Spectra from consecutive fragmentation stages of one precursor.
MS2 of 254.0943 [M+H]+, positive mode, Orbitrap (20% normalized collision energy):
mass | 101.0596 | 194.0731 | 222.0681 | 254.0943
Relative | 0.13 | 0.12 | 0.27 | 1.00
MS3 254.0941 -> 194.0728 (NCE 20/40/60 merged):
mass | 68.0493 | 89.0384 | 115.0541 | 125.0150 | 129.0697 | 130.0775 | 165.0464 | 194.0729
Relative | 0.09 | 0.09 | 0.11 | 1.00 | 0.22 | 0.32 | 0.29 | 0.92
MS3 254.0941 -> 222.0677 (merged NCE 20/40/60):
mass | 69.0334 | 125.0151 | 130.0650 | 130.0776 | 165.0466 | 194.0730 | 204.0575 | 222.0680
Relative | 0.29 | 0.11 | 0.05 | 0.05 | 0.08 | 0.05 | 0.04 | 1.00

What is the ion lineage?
C13H17ClNO2+ -(C2H4O2)-> C11H13ClN+
C13H17ClNO2+ -(CH4O)-> C12H13ClNO+
formula	C13H16ClNO2
name	Methyl (3R,4R)-3-(4-chlorophenyl)piperidine-4-carboxylate
smiles	COC(=O)C1CCNCC1c1ccc(Cl)cc1
